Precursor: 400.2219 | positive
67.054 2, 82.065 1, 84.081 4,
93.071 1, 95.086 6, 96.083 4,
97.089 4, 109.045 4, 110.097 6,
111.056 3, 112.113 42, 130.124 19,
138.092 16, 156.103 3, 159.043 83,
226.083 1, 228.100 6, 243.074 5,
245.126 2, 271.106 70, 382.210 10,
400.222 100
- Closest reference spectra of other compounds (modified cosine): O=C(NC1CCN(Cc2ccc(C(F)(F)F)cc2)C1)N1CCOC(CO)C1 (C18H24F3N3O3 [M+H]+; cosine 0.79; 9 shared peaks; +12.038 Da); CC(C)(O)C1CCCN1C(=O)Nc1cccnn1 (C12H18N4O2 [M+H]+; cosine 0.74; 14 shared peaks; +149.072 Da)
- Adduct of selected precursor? [M+H]+
- Which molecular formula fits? C20H28F3N3O2
- For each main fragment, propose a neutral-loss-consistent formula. 382.210 C20H27F3N3O+, 271.106 C13H14F3N2O+, 159.043 C8H6F3+, 130.124 C7H16NO+, 112.113 C7H14N+
- Candidate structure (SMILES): C1(C(C)(C)O)CCCN1C(=O)NC1CCN(Cc2ccc(C(F)(F)F)cc2)C1
- Which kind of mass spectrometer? Bruker timsTOF Pro 2
- Which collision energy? stepped 20/40/60 eV
- CCS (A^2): 195.9
